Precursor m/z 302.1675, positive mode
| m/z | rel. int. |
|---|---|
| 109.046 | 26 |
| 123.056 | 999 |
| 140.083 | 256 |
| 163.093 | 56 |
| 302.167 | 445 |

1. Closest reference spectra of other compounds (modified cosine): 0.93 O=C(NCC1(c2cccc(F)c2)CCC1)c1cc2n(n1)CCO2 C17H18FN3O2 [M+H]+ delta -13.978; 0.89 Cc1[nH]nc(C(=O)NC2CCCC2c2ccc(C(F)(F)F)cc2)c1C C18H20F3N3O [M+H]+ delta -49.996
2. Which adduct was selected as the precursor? [M+H]+
3. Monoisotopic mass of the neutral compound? 301.1590
4. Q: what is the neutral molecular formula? C17H20FN3O
5. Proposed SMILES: Cc1[nH]nc(C(=O)NC2CCC(c3cccc(F)c3)C2)c1C
6. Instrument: Bruker timsTOF Pro 2
7. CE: 20 eV
